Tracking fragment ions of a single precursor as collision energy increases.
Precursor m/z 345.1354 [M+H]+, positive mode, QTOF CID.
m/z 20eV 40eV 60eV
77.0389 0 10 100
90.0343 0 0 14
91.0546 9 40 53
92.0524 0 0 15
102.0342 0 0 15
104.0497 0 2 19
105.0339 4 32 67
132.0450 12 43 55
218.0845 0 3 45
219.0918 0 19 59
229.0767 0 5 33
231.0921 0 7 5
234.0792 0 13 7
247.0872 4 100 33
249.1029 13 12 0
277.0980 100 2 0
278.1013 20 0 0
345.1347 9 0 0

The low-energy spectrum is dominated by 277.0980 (C17H13N2O2+), the high-energy spectrum by 77.0389 (C6H5+).
- Major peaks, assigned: 277.0980 C17H13N2O2+; 249.1029 C16H13N2O+; 247.0872 C16H11N2O+; 234.0792 C15H10N2O+; 229.0767 C16H9N2+; 219.0918 C15H11N2+; 218.0845 C15H10N2+; 132.0450 C8H6NO+
- Best-fit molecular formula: C20H16N4O2
- Suggested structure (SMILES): O=C(Nc1ccccc1Cn1cccn1)c1cc(-c2ccccc2)on1
